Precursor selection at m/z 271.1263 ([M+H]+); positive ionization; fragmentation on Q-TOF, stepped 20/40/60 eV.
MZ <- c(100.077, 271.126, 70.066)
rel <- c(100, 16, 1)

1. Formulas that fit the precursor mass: C15H20ClFO (+1.3 ppm), C13H16F2N2O2 (+3.8 ppm), C10H20F2N2O2S (-8.6 ppm); 22 CHNOPSFCl formulas within 10 ppm
2. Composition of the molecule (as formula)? C13H16F2N2O2
3. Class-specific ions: 100.077 = methylene-morpholinium
4. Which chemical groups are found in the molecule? amide; tertiary amine; benzene ring; morpholine; aryl fluoride
5. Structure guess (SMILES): c1cc(NC(=O)CCN2CCOCC2)cc(F)c1F
6. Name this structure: N-(3,4-difluorophenyl)-3-(morpholin-4-yl)propanamide
